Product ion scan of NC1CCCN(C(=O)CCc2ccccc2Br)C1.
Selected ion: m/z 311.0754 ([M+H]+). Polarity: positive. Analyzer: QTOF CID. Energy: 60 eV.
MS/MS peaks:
m (5–30 %): 77.040 [C6H5+]; 78.048 [C6H6+]; 89.039 [C7H5+]; 90.048 [C7H6+]; 182.980 [C8H8Br+]
s (> 30 %): 84.082 [C5H10N+]; 103.055 [C8H7+]; 104.063 [C8H8+]; 168.965 [C7H6Br+]
CCS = 157.5
